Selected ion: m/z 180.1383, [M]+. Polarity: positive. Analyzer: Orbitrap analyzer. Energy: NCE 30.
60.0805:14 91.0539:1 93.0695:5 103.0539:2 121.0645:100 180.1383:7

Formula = C11H18NO+
Fragments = 121.0645 C8H9O+; 93.0695 C7H9+; 60.0805 C3H10N+
Diagnostic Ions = 60.0805 = protonated trimethylamine
Class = Benzene and substituted derivatives
Smiles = C[N+](C)(C)CCc1ccc(O)cc1
Name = Candicine
Main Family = Rutaceae
